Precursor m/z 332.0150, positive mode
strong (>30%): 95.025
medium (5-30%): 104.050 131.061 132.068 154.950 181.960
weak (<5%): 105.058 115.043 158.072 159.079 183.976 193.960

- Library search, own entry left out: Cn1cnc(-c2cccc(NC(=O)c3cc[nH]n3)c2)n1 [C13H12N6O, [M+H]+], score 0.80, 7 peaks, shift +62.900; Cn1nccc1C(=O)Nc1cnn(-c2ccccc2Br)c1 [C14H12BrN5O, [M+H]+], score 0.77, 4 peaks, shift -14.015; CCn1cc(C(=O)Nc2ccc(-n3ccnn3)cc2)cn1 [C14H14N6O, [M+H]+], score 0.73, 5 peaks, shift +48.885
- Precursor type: [M+H]+
- Which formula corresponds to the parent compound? C13H10BrN5O
- Precursor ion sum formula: C13H11BrN5O+
- Does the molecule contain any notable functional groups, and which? amide; benzene ring; pyrazole; aryl bromide
- Elucidated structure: O=C(Nc1cnn(-c2ccccc2Br)c1)c1cc[nH]n1
- What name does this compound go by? N-[1-(2-bromophenyl)-1H-pyrazol-4-yl]-1H-pyrazole-3-carboxamide
- Which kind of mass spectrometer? Bruker timsTOF Pro 2
- Collision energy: 60 eV
